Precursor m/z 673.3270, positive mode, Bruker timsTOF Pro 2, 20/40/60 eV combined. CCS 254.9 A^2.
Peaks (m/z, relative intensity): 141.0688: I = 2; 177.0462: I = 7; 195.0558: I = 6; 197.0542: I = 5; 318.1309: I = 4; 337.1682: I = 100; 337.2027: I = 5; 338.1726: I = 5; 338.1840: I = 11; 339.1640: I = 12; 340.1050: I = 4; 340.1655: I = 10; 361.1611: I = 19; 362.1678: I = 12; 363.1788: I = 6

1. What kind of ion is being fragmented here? [2M+H]+
2. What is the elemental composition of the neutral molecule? C18H25ClN2O2
3. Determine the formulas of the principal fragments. 337.1682 C18H26ClN2O2+, 177.0462 C11H10Cl+
4. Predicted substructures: amide, secondary amine, benzene ring, pyrrolidine, aryl chloride
5. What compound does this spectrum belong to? ({1-[4-(2-chlorophenyl)oxane-4-carbonyl]pyrrolidin-3-yl}methyl)(methyl)amine
6. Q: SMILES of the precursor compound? CNCC1CCN(C(=O)C2(c3ccccc3Cl)CCOCC2)C1
